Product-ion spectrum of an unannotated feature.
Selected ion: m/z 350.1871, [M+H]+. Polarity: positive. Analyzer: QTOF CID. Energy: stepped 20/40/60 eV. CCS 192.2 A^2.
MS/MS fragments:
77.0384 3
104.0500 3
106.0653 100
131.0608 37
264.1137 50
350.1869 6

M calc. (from [M+H]+): 350.1871 - 1.0073 = 349.1798 Da
Mass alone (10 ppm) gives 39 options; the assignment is C21H23N3O2, error +2.3 ppm, RDBE 12.
Here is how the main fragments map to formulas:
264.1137 C16H14N3O+, loss of C5H10O
131.0608 C8H7N2+, loss of C13H17NO2
106.0653 C7H8N+, loss of C14H16N2O2
77.0384 C6H5+, loss of C15H19N3O2; phenyl
Annotated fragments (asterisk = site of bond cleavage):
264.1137 *Cc1ccc(NC(=O)Cc2c[nH]c3ncccc23)cc1
131.0608 *Cc1c[nH]c2ncccc12
106.0653 *Cc1ccc(N*)cc1
77.0384 *c1ccc(*)cc1
Match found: C21H23N3O2 / O=C(Cc1c[nH]c2ncccc12)Nc1ccc(COC2CCCC2)cc1
